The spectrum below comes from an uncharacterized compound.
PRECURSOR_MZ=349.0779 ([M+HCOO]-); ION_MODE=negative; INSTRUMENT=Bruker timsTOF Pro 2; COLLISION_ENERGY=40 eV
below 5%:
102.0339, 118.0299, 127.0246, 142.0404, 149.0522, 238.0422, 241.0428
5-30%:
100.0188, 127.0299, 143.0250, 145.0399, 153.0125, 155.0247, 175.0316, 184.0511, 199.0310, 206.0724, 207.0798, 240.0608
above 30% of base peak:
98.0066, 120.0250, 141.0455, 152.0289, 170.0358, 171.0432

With [M+HCOO]- as the ion type, we get M = 349.0779 - 44.9982 = 304.0797.
Formula: C14H13FN4OS, +0.9 ppm, RDBE 10 (one of 58 candidates at 10 ppm).
Which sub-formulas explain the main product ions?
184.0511 C10H6N3O-, loss of C5H8FNO2S
175.0316 C9H4FN2O-, loss of C6H10N2O2S
170.0358 C9H4N3O-, loss of C6H10FNO2S
152.0289 C6H6N3S-, loss of C9H8FNO3
143.0250 C8H3N2O-, loss of C7H11FN2O2S
127.0299 C8H3N2-, loss of C7H11FN2O3S
120.0250 C7H3FN-, loss of C8H11N3O3S
100.0188 C7H2N-, loss of C8H12FN3O3S
98.0066 C4H4NS-, loss of C11H10FN3O3
Q: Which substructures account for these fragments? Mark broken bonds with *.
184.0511 *CNC(=O)NCc1ccc(C#N)cc1*
175.0316 *C(=O)NCc1ccc(C#N)cc1F
170.0358 *NC(=O)NCc1ccc(C#N)cc1*
127.0299 *NCc1ccc(C#N)cc1*
ID: Cc1csc(CNC(=O)NCc2ccc(C#N)cc2F)n1  FORMULA: C14H13FN4OS
